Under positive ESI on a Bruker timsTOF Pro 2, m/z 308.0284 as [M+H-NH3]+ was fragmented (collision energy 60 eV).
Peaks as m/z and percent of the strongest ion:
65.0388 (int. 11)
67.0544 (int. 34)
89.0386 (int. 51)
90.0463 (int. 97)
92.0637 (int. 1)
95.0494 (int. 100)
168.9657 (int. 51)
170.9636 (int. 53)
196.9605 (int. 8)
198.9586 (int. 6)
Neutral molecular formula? C14H17BrN2O2
Functional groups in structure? amide; benzene ring; aryl bromide
Give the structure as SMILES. Cc1cc(Br)cc(C(=O)NC2CCCC2C(N)=O)c1
